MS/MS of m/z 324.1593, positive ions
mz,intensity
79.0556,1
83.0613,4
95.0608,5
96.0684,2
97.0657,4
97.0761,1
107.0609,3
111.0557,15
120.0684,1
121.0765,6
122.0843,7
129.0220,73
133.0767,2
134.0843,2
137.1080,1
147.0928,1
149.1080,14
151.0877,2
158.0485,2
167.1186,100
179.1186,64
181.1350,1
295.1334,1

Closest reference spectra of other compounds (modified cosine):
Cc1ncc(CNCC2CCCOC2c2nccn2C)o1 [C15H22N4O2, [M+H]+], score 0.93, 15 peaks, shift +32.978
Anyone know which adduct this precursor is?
[M+H]+
Monoisotopic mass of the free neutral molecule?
323.1513
Give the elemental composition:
C15H22ClN5O
Determine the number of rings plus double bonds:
7
Functional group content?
secondary amine; imidazole; pyrazole; aryl chloride
Give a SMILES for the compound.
Cn1cc(Cl)c(CNCC2CCCOC2c2nccn2C)n1
Name:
[(4-chloro-1-methyl-1H-pyrazol-3-yl)methyl]({[(2R,3S)-2-(1-methyl-1H-imidazol-2-yl)oxan-3-yl]methyl})amine
MS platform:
Bruker timsTOF Pro 2
Which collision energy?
40 eV
CCS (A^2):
174.7
